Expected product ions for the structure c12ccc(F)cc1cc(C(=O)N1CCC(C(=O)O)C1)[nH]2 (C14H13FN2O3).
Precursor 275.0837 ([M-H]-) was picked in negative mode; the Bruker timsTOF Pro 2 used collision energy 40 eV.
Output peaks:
134.041 100 C8H5FN-
177.047 11 C9H6FN2O-
114.035 4 C8H4N-
231.093 3 C13H12FN2O-
Ion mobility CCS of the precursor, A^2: 160.9
